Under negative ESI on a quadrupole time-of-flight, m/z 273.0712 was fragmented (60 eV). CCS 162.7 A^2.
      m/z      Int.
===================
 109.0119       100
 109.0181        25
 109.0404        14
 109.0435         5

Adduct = [M-H]-
Formula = C14H14N2O2S
Rdbe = 9
Smiles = CC(Sc1ccccc1)C(=O)Nc1ncccc1O
